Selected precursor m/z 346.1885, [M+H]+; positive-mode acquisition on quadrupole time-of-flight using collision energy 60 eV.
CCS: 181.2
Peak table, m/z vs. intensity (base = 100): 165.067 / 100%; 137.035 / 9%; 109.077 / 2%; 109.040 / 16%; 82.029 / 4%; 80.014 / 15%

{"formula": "C17H23N5O3", "groups": "amide; pyrazole", "smiles": "C1CCn2nc(C(=O)NC3CCC(Cc4nnc(C)o4)C3)c(C)c2O1"}
